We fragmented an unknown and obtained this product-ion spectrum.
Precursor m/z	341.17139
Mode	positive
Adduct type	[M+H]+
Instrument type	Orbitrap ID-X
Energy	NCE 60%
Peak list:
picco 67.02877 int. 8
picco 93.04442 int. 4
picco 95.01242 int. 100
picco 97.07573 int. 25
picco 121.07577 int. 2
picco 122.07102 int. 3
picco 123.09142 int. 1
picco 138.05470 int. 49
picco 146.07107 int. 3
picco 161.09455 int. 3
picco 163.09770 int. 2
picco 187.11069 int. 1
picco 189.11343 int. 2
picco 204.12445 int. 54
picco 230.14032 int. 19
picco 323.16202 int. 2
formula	C17H20N6O2
smiles	Cc1cc(C)n(-c2cc(NCCNC(=O)c3ccco3)nc(C)n2)n1
